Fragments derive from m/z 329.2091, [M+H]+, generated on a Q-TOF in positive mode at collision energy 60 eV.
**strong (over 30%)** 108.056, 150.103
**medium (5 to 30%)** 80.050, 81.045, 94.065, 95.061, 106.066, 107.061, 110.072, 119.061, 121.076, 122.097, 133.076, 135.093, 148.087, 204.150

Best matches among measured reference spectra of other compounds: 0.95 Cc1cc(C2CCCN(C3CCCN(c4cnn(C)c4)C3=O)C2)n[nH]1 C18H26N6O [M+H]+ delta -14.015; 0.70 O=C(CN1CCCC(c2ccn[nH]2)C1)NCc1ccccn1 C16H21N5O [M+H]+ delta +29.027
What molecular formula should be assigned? C17H24N6O
Which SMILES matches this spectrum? Cn1cc(N2CCCC(N3CCCC(c4ccn[nH]4)C3)C2=O)cn1
